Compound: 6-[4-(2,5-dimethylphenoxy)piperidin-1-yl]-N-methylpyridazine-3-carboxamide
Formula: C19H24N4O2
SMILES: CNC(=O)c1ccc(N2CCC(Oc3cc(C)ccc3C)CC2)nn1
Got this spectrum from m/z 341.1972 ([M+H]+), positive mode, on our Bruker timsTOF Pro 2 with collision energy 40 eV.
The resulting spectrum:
(84.081,74)[C5H10N+] (109.064,67)[C7H9O+] (132.081,47) (134.072,44)[C7H8N3+] (162.104,92)[C9H12N3+]
(165.078,1000)[C7H9N4O+] (171.082,47)[C12H11O+] (177.077,103)[C8H9N4O+] (178.086,53) (179.093,120)[C8H11N4O+]
(188.082,50)[C10H10N3O+] (191.093,342)[C9H11N4O+] (205.109,144)[C10H13N4O+] (219.125,352)[C11H15N4O+] (282.149,81)
